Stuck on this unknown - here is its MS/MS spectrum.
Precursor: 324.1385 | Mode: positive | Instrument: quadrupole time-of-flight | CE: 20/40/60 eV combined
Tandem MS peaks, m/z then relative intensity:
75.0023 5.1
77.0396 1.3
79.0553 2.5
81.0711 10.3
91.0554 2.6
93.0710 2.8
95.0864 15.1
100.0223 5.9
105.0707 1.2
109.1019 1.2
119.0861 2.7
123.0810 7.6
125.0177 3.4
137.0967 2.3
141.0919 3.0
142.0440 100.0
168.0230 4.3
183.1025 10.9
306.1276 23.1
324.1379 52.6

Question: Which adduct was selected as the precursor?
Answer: [M+H]+
Question: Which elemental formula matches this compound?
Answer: C15H21N3O3S
Question: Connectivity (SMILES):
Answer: O=C(O)CC1(CC(=O)Nc2nnc(C3CC3)s2)CCCCC1
Question: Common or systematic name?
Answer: 2-(1-{[(5-cyclopropyl-1,3,4-thiadiazol-2-yl)carbamoyl]methyl}cyclohexyl)acetic acid
